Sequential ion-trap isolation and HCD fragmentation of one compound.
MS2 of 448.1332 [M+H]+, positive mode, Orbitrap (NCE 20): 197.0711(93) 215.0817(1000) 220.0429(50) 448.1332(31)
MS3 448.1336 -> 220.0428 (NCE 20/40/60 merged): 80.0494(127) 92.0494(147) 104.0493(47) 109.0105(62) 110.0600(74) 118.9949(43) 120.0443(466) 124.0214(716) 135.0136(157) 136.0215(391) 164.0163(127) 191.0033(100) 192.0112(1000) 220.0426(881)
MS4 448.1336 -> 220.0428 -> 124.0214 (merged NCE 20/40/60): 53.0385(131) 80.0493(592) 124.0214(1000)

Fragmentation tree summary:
C24H22N3O4S+ -(C13H12N2O2)-> C11H10NO2S+
What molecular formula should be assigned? C24H21N3O4S
Chemical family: Benzenoids > Naphthalenes
Predicted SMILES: CCOc1c(C(=O)OC)sc2ccc(NC(=O)c3[nH]nc4c3CCc3ccccc3-4)cc12
What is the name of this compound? METHYL 5-{1H,4H,5H-BENZO[G]INDAZOLE-3-AMIDO}-3-ETHOXY-1-BENZOTHIOPHENE-2-CARBOXYLATE
